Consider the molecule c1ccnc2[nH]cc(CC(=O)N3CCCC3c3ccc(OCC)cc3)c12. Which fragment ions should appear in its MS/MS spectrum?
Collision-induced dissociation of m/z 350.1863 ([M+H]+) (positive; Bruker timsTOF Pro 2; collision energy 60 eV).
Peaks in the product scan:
mass: 91.055,104.050,107.050,119.086,127.054,131.061,133.074,145.065,147.081,159.056,162.092
Relative: 5,7,6,3,2,100,7,3,5,7,5
ann: C7H7+,-,C7H7O+,C9H11+,C10H7+,C8H7N2+,-,C10H9O+,C10H11O+,C9H7N2O+,C10H12NO+
